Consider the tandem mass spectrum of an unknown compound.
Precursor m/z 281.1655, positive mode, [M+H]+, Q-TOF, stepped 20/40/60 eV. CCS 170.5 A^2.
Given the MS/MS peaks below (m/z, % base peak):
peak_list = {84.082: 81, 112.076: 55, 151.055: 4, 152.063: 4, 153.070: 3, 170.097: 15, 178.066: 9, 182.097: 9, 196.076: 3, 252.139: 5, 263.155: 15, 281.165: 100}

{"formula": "C18H20N2O", "smiles": "O=C(Nc1ccccc1-c1ccccc1)C1CCCNC1"}
